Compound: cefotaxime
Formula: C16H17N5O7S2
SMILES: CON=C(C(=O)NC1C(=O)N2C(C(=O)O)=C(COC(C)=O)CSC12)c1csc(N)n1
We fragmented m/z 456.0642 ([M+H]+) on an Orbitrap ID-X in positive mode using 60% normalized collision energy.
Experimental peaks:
strong (>30%): 125.0037 126.0116
medium (5-30%): 71.9898 80.0490 85.0102 97.0102 99.0007 112.0211 112.0389 127.0194 140.0160 140.9987 166.0304 182.0252 183.0332 193.0174
